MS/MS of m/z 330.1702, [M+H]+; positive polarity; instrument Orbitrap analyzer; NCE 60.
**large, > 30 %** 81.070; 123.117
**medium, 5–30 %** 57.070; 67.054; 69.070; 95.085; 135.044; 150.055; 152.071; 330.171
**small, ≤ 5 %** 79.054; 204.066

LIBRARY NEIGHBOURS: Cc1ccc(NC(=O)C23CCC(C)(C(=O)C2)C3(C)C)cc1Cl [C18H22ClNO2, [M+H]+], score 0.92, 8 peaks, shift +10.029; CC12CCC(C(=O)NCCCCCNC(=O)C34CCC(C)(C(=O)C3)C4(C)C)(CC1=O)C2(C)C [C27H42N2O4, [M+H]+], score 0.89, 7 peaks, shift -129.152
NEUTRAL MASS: 329.1627
FORMULA: C19H23NO4
FRAGMENTS: 150.055 C8H8NO2+; 123.117 C9H15+; 95.085 C7H11+; 81.070 C6H9+; 67.054 C5H7+
DIAGNOSTIC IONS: 57.070 = butyl cation
SMILES: CC12CCC(C(=O)Nc3ccc4c(c3)OCCO4)(CC1=O)C2(C)C
NAME: N-(2,3-DIHYDRO-1,4-BENZODIOXIN-6-YL)-4,7,7-TRIMETHYL-3-OXOBICYCLO[2.2.1]HEPTANE-1-CARBOXAMIDE
